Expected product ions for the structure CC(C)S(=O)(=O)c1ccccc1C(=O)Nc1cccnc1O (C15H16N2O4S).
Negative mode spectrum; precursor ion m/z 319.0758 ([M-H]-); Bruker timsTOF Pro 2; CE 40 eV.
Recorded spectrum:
(63.9631 0.054) (O2S-)|(107.0175 0.083) (C3H7O2S-)
(107.0253 0.032) (C5H3N2O-)|(108.0323 0.022)
(109.0411 1.000) (C5H5N2O-)|(119.0240 0.021) (C6H3N2O-)
(135.0202 0.561) (C6H3N2O2-)|(141.0017 0.178) (C6H5O2S-)
(195.0562 0.034) (C12H7N2O-)|(213.0666 0.161) (C12H9N2O2-)
CCS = 170.7
